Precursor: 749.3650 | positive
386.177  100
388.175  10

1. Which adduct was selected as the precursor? [2M+Na]+
2. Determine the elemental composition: C20H29NO3S
3. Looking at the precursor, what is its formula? C40H58N2NaO6S2+
4. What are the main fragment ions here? 386.177 C20H29NNaO3S+
5. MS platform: Bruker timsTOF Pro 2
6. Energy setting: stepped 20/40/60 eV
7. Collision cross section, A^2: 286.4
